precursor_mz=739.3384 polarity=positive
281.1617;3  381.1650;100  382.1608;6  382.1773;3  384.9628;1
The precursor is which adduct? [2M+Na]+. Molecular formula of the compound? C17H22N6O3. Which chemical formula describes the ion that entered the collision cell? C34H44N12NaO6+. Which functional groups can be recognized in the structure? carboxylic acid, amide, alkyne. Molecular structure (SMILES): N1=NC1(CCC#C)CCC(=O)NC1CCCCC1n1cc(C(=O)O)nn1. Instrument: Bruker timsTOF Pro 2. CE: 20 eV. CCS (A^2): 263.9.
